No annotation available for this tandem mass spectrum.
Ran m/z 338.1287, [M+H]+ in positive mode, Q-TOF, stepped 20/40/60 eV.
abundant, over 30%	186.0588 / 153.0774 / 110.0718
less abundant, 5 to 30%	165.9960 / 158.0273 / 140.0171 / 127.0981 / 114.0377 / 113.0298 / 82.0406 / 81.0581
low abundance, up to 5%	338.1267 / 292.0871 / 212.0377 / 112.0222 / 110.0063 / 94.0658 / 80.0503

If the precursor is [M+H]+, then M = 338.1287 - 1.0073 = 337.1214 Da.
Q: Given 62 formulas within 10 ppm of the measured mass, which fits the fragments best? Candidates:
C14H19N5O3S +1.7 ppm, 97%
C11H20FN5O4S -1.7 ppm, 94%
C12H21F2N5S2 +2.3 ppm, 74%
C9H14F3N9O2 -2.5 ppm, 79%
C9H20ClN9OS +4.2 ppm, 94%
C14H19N5O3S was retained as the molecular formula: +1.7 ppm, RDBE 8, best fragment agreement.
Fragment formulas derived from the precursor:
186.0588 C8H12NO2S+, loss of C6H8N4O
158.0273 C6H8NO2S+, loss of C8H12N4O
153.0774 C6H9N4O+, loss of C8H11NO2S
140.0171 C6H6NOS+, loss of C8H14N4O2
113.0298 C5H7NS+, loss of C9H13N4O3
110.0718 C5H8N3+, loss of C9H12N2O3S
82.0406 C3H4N3+, loss of C11H16N2O3S
Fragment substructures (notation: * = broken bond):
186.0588 *Nc1cc(C)c(C(=O)OCC)s1
158.0273 *Nc1cc(C)c(C(=O)O*)s1
153.0774 *C(=O)NCCCc1nc[nH]n1
113.0298 *Nc1cc(C)c(*)s1
Everything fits ethyl 3-methyl-5-({[3-(1H-1,2,4-triazol-3-yl)propyl]carbamoyl}amino)thiophene-2-carboxylate, C14H19N5O3S, SMILES CCOC(=O)c1sc(NC(=O)NCCCc2nc[nH]n2)cc1C.
